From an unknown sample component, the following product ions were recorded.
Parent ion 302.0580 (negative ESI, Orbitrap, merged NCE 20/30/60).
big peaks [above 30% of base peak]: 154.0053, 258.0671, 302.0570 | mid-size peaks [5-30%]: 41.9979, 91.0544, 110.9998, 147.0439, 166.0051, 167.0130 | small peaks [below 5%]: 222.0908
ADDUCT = [M-H]-
NEUTRAL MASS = 303.0662
PRECURSOR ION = C16H13ClNO3-
FRAGMENTS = 258.0671 C15H13ClNO-; 154.0053 C7H5ClNO-; 41.9979 CNO-
NEUTRAL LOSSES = CO2 (carbon dioxide) to 258.0671
DIAGNOSTIC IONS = 41.9979 = cyanate
FORMULA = C16H14ClNO3
RDBE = 10
CLASS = Amino acids, peptides, and analogues
GROUPS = carboxylic acid; amide; benzene ring; aryl chloride
NAME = 2-[(4-chlorophenyl)formamido]-3-phenylpropanoic acid
SMILES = N(C(=O)c1ccc(Cl)cc1)C(Cc1ccccc1)C(=O)O
